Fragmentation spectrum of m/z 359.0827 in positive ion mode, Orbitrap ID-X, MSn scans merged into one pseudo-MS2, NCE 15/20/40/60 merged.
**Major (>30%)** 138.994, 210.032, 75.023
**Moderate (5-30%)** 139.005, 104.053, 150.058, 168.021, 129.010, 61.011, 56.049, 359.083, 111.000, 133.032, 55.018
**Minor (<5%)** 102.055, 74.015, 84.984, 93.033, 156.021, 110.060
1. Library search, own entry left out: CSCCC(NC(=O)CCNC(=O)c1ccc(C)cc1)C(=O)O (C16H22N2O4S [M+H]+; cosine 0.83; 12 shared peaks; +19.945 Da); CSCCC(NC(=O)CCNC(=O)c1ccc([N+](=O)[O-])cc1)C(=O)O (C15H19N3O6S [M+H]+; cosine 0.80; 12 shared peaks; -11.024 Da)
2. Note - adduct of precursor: [M+H]+
3. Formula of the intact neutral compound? C15H19ClN2O4S
4. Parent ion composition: C15H20ClN2O4S+
5. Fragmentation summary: 210.032 C10H9ClNO2+; 168.021 C8H7ClNO+; 150.058 C5H12NO2S+; 138.994 C7H4ClO+; 104.053 C4H10NS+; 75.023 C6H3+; 61.011 C2H5S+; 56.049 C3H6N+
6. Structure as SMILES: c1(Cl)ccc(C(=O)NCCC(=O)NC(CCSC)C(=O)O)cc1
